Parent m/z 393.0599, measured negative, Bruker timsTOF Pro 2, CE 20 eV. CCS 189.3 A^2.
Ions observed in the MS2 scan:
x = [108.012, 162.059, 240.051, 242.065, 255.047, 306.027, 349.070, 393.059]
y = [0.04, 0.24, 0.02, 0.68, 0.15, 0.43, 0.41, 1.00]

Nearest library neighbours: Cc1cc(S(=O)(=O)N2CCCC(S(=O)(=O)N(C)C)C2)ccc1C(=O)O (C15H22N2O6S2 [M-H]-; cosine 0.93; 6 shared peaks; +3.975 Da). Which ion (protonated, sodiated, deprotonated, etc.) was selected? [M-H]-. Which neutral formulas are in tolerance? C14H19FN2O6S2 (+0.8 ppm), C18H6N10O2 (-0.9 ppm), C18H8F6N4 (+4.7 ppm), C17H13ClF2N4O3 (+7.0 ppm); 215 CHNOPSFCl formulas within 10 ppm. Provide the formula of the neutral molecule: C14H19FN2O6S2. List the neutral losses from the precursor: CO2 (carbon dioxide) to 349.070. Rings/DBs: 6. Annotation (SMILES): CN(C)S(=O)(=O)C1CCCN(S(=O)(=O)c2cc(F)cc(C(=O)O)c2)C1.
